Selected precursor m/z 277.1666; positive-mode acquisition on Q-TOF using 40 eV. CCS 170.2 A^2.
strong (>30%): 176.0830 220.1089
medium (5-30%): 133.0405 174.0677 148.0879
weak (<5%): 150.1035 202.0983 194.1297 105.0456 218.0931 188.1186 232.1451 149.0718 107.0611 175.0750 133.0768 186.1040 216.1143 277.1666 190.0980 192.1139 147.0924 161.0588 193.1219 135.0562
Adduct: [M+H]+
Candidate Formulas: C11H21FN4O3 (-1.6 ppm), C14H20N4O2 (+2.5 ppm), C14H28OS2 (+4.2 ppm), C9H20F4N4O (+7.2 ppm), C11H24N4O2S (-9.7 ppm); 9 CHNOPSFCl formulas within 10 ppm
Formula: C14H20N4O2
Fragments: 220.1089 C11H14N3O2+, 202.0983 C11H12N3O+, 194.1297 C10H16N3O+, 176.0830 C9H10N3O+, 174.0677 C9H8N3O+, 150.1035 C8H12N3+, 148.0879 C8H10N3+, 133.0405 C7H5N2O+
Smiles: Cc1nc(N2CCOCC2)ccc1NC(=O)C1(N)CC1
